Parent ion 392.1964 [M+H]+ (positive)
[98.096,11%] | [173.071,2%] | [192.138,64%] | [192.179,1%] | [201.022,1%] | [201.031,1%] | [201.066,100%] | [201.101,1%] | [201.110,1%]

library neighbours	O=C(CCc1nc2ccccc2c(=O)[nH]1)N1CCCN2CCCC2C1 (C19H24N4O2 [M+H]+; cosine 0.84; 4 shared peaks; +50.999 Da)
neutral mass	391.1896
candidate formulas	C15H29N5O5S (+0.5 ppm), C23H25N3O3 (-1.2 ppm), C16H31ClN5O2P (-3.2 ppm), C20H26FN3O4 (-4.1 ppm), C11H28F2N7O4P (-4.4 ppm); 37 CHNOPSFCl formulas within 5 ppm
formula	C23H25N3O3
fragments	201.066 C11H9N2O2+; 192.138 C12H18NO+; 98.096 C6H12N+
smiles	c1ccc2nc(CCC(=O)N3CCC(COc4ccccc4)CC3)[nH]c(=O)c2c1
instrument	Orbitrap ID-X
collision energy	30% (normalized)
